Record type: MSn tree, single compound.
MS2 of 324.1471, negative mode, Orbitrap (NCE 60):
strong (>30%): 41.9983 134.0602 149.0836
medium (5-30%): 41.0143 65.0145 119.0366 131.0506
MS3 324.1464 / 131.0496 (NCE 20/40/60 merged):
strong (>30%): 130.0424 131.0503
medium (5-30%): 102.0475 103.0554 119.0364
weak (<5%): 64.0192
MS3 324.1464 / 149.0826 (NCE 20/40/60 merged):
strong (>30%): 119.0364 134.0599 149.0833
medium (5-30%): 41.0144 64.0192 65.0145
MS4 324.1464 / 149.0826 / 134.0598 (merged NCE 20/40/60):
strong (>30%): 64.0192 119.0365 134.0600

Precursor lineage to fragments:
C17H18N5O2-, minus C8H11N5O gives C9H7O-
C17H18N5O2-, minus C10H9NO2 gives C7H9N4-, minus CH3 gives C6H6N4-
1. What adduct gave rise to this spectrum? [M-H]-
2. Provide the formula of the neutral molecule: C17H19N5O2
3. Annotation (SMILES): n1[nH]c(NC(=O)C2CCc3cccc(O)c32)c2c(CC)nn(C)c12
